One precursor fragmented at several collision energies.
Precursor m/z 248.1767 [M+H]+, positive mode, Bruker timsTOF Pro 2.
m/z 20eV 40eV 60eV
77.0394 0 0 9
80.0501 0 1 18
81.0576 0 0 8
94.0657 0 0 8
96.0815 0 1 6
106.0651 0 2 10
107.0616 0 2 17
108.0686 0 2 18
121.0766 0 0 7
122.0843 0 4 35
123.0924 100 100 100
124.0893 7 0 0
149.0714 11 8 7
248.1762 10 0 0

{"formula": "C14H21N3O", "smiles": "CCC1(CNC(=O)Nc2c(C)cncc2C)CC1"}
